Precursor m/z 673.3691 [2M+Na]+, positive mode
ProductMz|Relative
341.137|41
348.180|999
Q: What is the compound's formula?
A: C18H23N5O
Q: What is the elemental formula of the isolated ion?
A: C36H46N10NaO2+
Q: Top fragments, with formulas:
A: 348.180 C18H23N5NaO+
Q: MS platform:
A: Bruker timsTOF Pro 2
Q: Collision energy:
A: 20 eV
Q: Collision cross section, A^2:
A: 244.9
